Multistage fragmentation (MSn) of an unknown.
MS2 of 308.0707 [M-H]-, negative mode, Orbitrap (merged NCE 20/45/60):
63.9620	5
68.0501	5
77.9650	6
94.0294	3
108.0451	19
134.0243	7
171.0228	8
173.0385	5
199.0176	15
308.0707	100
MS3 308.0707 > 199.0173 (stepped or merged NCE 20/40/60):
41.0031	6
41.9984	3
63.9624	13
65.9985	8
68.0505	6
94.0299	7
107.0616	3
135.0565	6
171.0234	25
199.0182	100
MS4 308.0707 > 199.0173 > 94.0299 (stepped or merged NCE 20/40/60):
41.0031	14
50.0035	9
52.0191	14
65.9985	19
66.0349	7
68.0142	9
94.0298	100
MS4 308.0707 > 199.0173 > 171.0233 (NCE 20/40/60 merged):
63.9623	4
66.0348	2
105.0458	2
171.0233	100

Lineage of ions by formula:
C13H14N3O4S- -(C6H7NO)-> C7H7N2O3S- -(C2H3NO2S)-> C5H4NO-
C13H14N3O4S- -(C6H7NO)-> C7H7N2O3S- -(CO)-> C6H7N2O2S-
Q: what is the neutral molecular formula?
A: C13H15N3O4S
Q: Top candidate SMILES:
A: CC1=NS(=O)(=O)NC(C)=C1CC(=O)Nc1cccc(O)c1
